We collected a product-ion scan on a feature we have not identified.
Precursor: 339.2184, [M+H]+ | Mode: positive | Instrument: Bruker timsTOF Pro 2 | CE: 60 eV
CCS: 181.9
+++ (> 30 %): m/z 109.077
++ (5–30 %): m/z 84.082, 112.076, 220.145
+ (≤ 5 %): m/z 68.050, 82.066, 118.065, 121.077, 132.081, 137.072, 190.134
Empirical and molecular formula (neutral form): C20H26N4O. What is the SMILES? Cc1n[nH]c(C)c1CC(=O)N1CCCC1CN1CCc2ccccc21.
